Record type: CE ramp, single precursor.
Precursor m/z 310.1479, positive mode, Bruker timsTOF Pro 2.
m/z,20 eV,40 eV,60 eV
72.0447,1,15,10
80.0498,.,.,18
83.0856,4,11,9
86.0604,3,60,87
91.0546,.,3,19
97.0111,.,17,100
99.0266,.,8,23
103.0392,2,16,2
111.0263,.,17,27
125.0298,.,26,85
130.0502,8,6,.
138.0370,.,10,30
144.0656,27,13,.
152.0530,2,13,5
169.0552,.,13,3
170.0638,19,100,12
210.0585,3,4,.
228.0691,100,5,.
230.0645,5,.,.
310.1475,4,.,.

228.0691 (C10H14NO3S+) rules the low-energy spectrum, and 97.0111 (C5H5S+) rules the high-energy one.
{"adduct": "[M+H]+", "fragments": "228.0691 C10H14NO3S+; 170.0638 C8H12NOS+; 169.0552 C8H11NOS+; 152.0530 C8H10NS+; 144.0656 C6H10NO3+; 138.0370 C7H8NS+; 125.0298 C6H7NS+; 111.0263 C6H7S+", "formula": "C16H23NO3S", "smiles": "O=C(COC1CCCCC1)N1CCOC(c2cccs2)C1"}
